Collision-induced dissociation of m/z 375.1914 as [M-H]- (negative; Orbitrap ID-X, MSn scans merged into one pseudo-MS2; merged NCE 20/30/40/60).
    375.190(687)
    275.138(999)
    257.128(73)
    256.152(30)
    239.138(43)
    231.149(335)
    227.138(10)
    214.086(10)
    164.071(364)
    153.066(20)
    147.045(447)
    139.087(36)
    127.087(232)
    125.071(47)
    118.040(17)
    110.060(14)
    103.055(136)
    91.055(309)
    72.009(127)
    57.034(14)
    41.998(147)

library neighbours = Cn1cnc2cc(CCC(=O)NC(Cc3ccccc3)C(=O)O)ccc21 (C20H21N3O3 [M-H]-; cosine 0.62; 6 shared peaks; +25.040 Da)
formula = C20H28N2O5
precursor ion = C20H27N2O5-
rdbe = 8
name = N-((1-(tert-butoxycarbonyl)piperidin-4-yl)carbonyl)-L-phenylalanine
smiles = CC(C)(C)OC(=O)N1CCC(C(=O)NC(Cc2ccccc2)C(=O)O)CC1
